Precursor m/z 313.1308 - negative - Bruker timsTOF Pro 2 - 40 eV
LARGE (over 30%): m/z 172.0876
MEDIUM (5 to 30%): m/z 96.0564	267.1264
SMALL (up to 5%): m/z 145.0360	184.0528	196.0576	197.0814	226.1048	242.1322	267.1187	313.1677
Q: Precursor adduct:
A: [M-H]-
Q: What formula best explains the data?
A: C16H18N4O3
Q: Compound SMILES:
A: Cc1nc(C)n(-c2ccc(C(=O)N(CC(=O)O)C3CC3)cc2)n1
